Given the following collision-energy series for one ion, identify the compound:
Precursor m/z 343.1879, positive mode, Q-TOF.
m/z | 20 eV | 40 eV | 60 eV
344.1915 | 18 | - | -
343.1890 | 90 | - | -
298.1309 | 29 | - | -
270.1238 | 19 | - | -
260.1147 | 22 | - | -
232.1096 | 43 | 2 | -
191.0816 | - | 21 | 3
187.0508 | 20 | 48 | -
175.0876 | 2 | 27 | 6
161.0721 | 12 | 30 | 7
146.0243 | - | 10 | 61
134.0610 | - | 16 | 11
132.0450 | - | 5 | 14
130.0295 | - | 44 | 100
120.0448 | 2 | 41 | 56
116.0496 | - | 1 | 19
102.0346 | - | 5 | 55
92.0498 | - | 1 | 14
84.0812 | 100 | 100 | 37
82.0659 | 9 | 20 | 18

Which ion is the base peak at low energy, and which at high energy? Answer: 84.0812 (C5H10N+) and 130.0295 (C8H4NO+), respectively.
Adduct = [M+H]+
Fragments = 298.1309 C15H16N5O2+, 260.1147 C12H14N5O2+, 191.0816 C10H11N2O2+, 175.0876 C10H11N2O+, 161.0721 C9H9N2O+, 146.0243 C8H4NO2+, 134.0610 C8H8NO+, 132.0450 C8H6NO+
Formula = C17H22N6O2
Smiles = CCNC(=O)c1ccc(NC(=O)c2cn(C3CCNCC3)nn2)cc1
